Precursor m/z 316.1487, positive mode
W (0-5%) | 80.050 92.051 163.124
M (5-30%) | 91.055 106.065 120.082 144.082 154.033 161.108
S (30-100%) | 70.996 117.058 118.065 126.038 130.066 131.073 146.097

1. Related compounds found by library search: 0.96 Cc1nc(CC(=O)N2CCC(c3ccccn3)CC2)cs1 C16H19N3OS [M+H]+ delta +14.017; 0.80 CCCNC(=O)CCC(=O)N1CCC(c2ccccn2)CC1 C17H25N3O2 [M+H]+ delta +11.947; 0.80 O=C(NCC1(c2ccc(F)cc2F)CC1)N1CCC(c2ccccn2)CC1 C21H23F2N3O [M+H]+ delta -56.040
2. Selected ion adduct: [M+H]+
3. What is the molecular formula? C17H21N3OS
4. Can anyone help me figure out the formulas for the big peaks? 161.108 C10H13N2+, 154.033 C7H8NOS+, 146.097 C10H12N+, 131.073 C9H9N+, 130.066 C9H8N+, 126.038 C6H8NS+, 118.065 C8H8N+, 117.058 C8H7N+
5. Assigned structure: CCc1nc(CC(=O)N2CCC(c3ccccn3)CC2)cs1
6. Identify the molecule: 2-(2-ethyl-1,3-thiazol-4-yl)-1-[4-(pyridin-2-yl)piperidin-1-yl]ethan-1-one
7. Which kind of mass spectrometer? Bruker timsTOF Pro 2
8. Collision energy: 60 eV
9. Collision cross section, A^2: 178.5
